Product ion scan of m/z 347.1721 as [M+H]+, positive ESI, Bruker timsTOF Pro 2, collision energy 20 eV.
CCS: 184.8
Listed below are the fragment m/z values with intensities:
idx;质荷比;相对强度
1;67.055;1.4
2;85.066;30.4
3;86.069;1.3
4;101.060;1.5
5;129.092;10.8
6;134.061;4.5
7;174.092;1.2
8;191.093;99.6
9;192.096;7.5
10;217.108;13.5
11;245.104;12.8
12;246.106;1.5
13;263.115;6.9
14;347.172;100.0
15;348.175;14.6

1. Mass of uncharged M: 346.1641
2. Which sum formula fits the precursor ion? C17H23N4O4+
3. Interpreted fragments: 263.115 C12H15N4O3+, 245.104 C12H13N4O2+, 217.108 C11H13N4O+, 191.093 C9H11N4O+, 134.061 C8H8NO+, 129.092 C7H13O2+, 85.066 C5H9O+
4. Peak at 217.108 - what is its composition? C11H13N4O+
5. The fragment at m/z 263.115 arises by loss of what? C5H8O
6. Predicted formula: C17H22N4O4
7. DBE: 9
8. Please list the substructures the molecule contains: amide; methoxy; benzene ring
9. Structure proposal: COc1cccc(-n2cc(NC(=O)C(C)OCC3CCCO3)nn2)c1
